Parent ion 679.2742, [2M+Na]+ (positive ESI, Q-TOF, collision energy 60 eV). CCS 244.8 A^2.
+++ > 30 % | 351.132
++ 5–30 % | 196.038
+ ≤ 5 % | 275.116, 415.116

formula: C18H20N2O4
fragments: 351.132 C18H20N2NaO4+
smiles: COCC1(C(=O)O)CCCN(C(=O)c2cccc3cccnc23)C1
name: 3-(methoxymethyl)-1-(quinoline-8-carbonyl)piperidine-3-carboxylic acid
